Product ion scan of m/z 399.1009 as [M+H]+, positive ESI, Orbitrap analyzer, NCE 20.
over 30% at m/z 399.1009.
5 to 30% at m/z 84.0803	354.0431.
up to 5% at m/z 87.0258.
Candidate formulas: C19H24FO2PS2 (-0.8 ppm), C12H13F2N10O2P (+1.9 ppm), C15H21F3N2O3S2 (-2.4 ppm), C15H19ClF4N4S (-4.7 ppm); 108 CHNOPSFCl formulas within 5 ppm
Provide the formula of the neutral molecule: C15H21F3N2O3S2
Precursor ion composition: C15H22F3N2O3S2+
Can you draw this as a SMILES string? CN(C)CC1CSCCCN1S(=O)(=O)c1ccc(OC(F)(F)F)cc1
